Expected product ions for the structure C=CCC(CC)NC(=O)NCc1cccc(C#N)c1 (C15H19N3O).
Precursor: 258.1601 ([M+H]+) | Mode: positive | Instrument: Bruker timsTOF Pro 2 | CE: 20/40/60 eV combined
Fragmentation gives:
m/e	rel. int.
116.0506	1.00
89.0392	0.38
258.1604	0.23
176.0829	0.23
100.1126	0.07
83.0858	0.03
216.1139	0.03
CCS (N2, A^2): 163.7
